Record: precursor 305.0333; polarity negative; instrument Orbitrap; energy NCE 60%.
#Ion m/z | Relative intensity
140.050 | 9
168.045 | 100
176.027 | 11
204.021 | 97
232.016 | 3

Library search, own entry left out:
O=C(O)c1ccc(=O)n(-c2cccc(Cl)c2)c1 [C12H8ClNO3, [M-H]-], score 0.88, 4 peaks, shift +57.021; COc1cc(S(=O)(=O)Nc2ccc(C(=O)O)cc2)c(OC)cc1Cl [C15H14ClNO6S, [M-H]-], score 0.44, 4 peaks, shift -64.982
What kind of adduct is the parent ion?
[M-H]-
Write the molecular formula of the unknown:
C14H11ClN2O4
What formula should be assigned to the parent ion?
C14H10ClN2O4-
MS2 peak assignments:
232.016 C12H7ClNO2-, 204.021 C11H7ClNO-, 176.027 C10H7ClN-, 168.045 C11H6NO-, 140.050 C10H6N-
What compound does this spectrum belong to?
Vadadustat
Structural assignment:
O=C(O)CNC(=O)c1ncc(-c2cccc(Cl)c2)cc1O
